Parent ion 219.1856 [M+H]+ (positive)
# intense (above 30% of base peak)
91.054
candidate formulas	C14H22N2 (+0.1 ppm)
formula	C14H22N2
groups	secondary amine, tertiary amine, benzene ring, piperidine
smiles	c1ccccc1CN1CCC(C)C(NC)C1
name	1-BENZYL-N,4-DIMETHYLPIPERIDIN-3-AMINE
instrument	Orbitrap ID-X
collision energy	NCE 60
